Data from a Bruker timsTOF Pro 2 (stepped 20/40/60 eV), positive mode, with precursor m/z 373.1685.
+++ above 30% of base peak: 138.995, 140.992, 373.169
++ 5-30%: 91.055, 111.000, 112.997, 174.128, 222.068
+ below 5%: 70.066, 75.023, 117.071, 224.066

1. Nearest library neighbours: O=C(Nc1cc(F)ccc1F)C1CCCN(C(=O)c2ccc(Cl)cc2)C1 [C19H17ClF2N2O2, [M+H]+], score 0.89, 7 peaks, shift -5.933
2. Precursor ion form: [M+H]+
3. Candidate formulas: C21H25ClN2O2 (+2.1 ppm), C10H23F2N8O3P (+3.6 ppm), C12H29N4O5PS (+4.3 ppm), C14H19F3N8O (-5.8 ppm); 82 CHNOPSFCl formulas within 10 ppm
4. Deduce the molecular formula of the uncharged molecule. C21H25ClN2O2
5. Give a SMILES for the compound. O=C(c1ccccc1Cl)N1CCC(NCC(O)Cc2ccccc2)CC1
